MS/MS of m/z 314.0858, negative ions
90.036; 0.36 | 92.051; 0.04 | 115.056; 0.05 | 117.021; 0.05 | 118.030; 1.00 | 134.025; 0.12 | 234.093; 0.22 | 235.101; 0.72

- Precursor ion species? [M-H]-
- What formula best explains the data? C17H17NO3S
- Major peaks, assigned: 235.101 C16H13NO-, 118.030 C7H4NO-, 90.036 C6H4N-
- Resolved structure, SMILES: CS(=O)(=O)c1ccc(NC(=O)c2ccc3c(c2)CCC3)cc1
- MS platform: Bruker timsTOF Pro 2
- CE: 60 eV
- CCS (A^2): 182.3
